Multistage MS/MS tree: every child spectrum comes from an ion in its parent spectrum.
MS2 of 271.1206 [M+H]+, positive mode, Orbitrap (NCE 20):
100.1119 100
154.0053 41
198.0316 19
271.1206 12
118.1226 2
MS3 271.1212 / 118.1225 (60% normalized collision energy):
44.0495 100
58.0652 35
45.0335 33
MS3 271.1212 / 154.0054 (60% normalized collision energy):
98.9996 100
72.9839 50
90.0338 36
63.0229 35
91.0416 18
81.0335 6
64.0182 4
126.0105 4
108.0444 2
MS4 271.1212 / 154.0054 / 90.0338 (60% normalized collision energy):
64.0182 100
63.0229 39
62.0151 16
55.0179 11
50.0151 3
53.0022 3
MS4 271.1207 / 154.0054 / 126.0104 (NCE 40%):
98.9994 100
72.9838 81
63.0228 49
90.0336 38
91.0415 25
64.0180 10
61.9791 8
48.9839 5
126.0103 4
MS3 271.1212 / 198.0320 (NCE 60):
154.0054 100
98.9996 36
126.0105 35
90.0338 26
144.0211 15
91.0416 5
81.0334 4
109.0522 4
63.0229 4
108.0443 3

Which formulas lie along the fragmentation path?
C13H20ClN2O2+, minus C7H4ClNO gives C6H16NO+
C13H20ClN2O2+, minus C6H15NO gives C7H5ClNO+, minus CHClO gives C6H4N+
C13H20ClN2O2+, minus C6H15NO gives C7H5ClNO+, minus CO gives C6H5ClN+
C13H20ClN2O2+, minus C4H11N gives C9H9ClNO2+
formula: C13H19ClN2O2
class: Benzene and substituted derivatives / Benzoic acids and derivatives
smiles: CCN(CC)CCOC(=O)c1ccc(N)cc1Cl
name: Chloroprocaine
